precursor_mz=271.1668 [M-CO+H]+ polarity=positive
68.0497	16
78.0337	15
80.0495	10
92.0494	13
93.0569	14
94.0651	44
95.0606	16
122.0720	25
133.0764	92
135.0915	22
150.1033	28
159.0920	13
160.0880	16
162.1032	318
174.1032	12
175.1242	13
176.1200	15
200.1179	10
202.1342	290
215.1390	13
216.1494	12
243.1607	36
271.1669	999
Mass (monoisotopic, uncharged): 298.1542
Which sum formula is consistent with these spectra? C15H18N6O
Precursor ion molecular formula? C14H19N6+
Equivalents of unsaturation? 10
Q: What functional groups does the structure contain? amide; tertiary amine; nitrile; piperazine; imidazole
Compound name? 4-[4-ethyl-3-(1H-imidazol-2-yl)piperazine-1-carbonyl]-1H-pyrrole-2-carbonitrile
Enter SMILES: CCN1CCN(C(=O)c2c[nH]c(C#N)c2)CC1c1ncc[nH]1
MS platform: Bruker timsTOF Pro 2
Energy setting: stepped 20/40/60 eV
CCS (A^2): 166.1
